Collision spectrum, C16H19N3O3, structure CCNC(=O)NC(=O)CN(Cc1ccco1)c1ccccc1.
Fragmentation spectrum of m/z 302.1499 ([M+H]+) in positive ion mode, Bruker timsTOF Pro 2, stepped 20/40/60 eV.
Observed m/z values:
81.034   100, 104.050   2, 106.065   3, 118.065   3, 130.066   2, 167.074   3, 168.080   6, 186.092   6, 213.102   3, 239.082   7, 257.093   4
CCS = 169.4
